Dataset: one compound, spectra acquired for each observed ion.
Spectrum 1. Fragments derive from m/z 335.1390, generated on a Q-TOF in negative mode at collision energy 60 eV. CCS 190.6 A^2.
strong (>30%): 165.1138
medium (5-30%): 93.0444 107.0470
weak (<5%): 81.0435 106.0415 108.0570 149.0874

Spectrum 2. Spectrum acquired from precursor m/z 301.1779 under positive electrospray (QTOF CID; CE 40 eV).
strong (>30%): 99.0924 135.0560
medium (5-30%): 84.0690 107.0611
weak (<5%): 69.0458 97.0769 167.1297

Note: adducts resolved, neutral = 300.1696 from 335.1390 as [M+Cl]-, 300.1706 from 301.1779 as [M+H]+.
{"formula": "C15H20N6O", "fragments": "from the [M+Cl]- precursor, 165.1138 C8H13N4-, 108.0570 C5H6N3-, 107.0470 C5H5N3-, 93.0444 C5H5N2-", "smiles": "Cc1ccncc1NC(=O)N1CCN(C)C(c2ncc[nH]2)C1", "name": "3-(1H-imidazol-2-yl)-4-methyl-N-(4-methylpyridin-3-yl)piperazine-1-carboxamide"}
